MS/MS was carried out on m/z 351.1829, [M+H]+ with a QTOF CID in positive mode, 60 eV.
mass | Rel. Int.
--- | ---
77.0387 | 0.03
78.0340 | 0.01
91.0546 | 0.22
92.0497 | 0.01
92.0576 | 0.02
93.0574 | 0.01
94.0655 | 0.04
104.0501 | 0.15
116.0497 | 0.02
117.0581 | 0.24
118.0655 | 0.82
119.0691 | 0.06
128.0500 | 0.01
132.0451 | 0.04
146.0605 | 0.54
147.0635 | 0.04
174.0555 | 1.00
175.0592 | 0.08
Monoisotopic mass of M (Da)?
350.1743
Write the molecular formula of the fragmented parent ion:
C20H23N4O2+
Fragment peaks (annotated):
174.0555 C10H8NO2+, 146.0605 C9H8NO+, 118.0655 C8H8N+, 117.0581 C8H7N+, 91.0546 C7H7+
Determine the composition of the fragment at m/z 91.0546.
C7H7+
Which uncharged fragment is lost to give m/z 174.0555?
C10H15N3
Diagnostic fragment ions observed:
91.0546 = benzyl/tropylium, 77.0387 = phenyl
What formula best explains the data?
C20H22N4O2
rdbe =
12
Groups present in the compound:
amide, lactam, tertiary amine, benzene ring, pyridine, piperazine
Report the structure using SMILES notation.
c12cc(C(=O)N3CCN(Cc4cccnc4)CC3)ccc1NC(=O)CC2
